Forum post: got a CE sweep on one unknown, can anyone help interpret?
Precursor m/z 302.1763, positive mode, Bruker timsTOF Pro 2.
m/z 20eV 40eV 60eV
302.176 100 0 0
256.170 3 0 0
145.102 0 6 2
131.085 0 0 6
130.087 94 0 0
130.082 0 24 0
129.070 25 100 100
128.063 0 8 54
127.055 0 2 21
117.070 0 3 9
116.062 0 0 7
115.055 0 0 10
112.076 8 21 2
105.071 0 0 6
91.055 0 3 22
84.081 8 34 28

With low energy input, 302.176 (C18H24NO3+) is the prominent product ion; with high energy input, 129.070 (C10H9+) is.
- What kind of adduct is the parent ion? [M+H]+
- Major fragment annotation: 130.087 C6H12NO2+; 129.070 C10H9+; 128.063 C10H8+; 127.055 C10H7+; 115.055 C9H7+; 112.076 C6H10NO+; 91.055 C7H7+; 84.081 C5H10N+
- Neutral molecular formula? C18H23NO3
- Which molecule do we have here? 3-methyl-1-[2-(1,2,3,4-tetrahydronaphthalen-2-yl)acetyl]pyrrolidine-3-carboxylic acid
- Elucidated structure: CC1(C(=O)O)CCN(C(=O)CC2CCc3ccccc3C2)C1
